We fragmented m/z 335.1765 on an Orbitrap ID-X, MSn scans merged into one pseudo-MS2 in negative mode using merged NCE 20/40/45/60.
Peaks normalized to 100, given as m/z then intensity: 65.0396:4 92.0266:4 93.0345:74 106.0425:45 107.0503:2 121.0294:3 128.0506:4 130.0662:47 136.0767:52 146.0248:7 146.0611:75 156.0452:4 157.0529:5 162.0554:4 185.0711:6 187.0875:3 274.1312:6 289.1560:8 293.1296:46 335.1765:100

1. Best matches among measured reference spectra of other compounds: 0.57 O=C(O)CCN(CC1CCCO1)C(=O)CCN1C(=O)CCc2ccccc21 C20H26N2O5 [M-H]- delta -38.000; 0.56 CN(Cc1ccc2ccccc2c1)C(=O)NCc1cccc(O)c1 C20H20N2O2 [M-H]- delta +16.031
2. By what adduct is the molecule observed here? [M-H]-
3. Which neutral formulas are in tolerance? C21H24N2O2 (0.0 ppm), C13H26ClFN6O (-0.9 ppm), C13H28N4O4S (+1.9 ppm), C8H23F3N8O3 (-2.2 ppm), C16H25ClN6 (+2.5 ppm); 16 CHNOPSFCl formulas within 5 ppm
4. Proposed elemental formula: C21H24N2O2
5. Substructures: amide; benzene ring; indole
6. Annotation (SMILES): CC(C)Oc1cccc(CN(C)C(=O)Cc2c[nH]c3ccccc23)c1
